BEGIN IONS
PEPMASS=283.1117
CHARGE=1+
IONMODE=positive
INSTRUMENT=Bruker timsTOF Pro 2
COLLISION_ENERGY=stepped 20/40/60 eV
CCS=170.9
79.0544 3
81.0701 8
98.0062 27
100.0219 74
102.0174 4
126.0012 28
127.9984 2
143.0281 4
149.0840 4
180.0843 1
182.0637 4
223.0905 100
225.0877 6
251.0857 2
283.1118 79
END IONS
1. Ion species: [M+H]+
2. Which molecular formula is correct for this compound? C13H18N2O3S
3. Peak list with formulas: 223.0905 C11H15N2OS+, 126.0012 C5H4NOS+, 100.0219 C4H6NS+, 98.0062 C4H4NS+, 81.0701 C6H9+
4. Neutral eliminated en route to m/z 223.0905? C2H4O2
5. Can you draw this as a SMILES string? COC(=O)C1(NC(=O)c2cnc(C)s2)CCCCC1
